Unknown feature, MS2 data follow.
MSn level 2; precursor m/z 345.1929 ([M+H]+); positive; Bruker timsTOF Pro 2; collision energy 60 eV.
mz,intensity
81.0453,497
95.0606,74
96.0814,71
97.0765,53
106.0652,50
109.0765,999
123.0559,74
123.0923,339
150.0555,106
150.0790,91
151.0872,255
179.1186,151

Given [M+H]+, one obtains M = 345.1929 - 1.0073 = 344.1856 Da.
Accurate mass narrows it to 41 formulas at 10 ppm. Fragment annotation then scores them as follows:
C11H24N10OS +0.3 ppm, 100%
C15H25FN4O4 -1.0 ppm, 100%
C18H24N4O3 +2.3 ppm, 100%
C16H29N2O4P -2.5 ppm, 100%
C13H25ClN8O +4.8 ppm, 100%
Parsimony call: C18H24N4O3 (+2.3 ppm, RDBE 9) beats C11H24N10OS, which covers the fragments equally but needs more heteroatom kinds.
The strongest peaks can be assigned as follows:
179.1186 C10H15N2O+, loss of C8H10N2O2
151.0872 C8H11N2O+, loss of C10H14N2O2
150.0790 C8H10N2O+, loss of C10H15N2O2
150.0555 C8H8NO2+, loss of C10H17N3O
123.0923 C7H11N2+, loss of C11H14N2O3
109.0765 C6H9N2+, loss of C12H16N2O3
81.0453 C4H5N2+, loss of C14H20N2O3
Candidate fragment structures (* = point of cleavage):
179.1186 *C1CCCOC1c1cnn(CC)c1
150.0790 *C1CCCOC1c1cnn(*)c1
150.0555 *C(=O)c1noc2c1CCCC2
109.0765 *C(*)c1cnn(CC)c1
All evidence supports C18H24N4O3 with the connectivity CCn1cc(C2OCCCC2NC(=O)c2noc3c2CCCC3)cn1.
